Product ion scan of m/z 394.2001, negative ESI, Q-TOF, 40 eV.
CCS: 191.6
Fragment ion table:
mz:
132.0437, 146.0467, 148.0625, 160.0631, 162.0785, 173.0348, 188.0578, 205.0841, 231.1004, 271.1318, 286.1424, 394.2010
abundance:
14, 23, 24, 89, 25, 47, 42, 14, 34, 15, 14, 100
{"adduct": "[M-H]-", "formula": "C20H25N7O2", "smiles": "COc1ccccc1N1CCC(NC(=O)CN(C)c2ncnc3nc[nH]c23)CC1", "name": "N-[1-(2-methoxyphenyl)piperidin-4-yl]-2-[methyl(7H-purin-6-yl)amino]acetamide"}
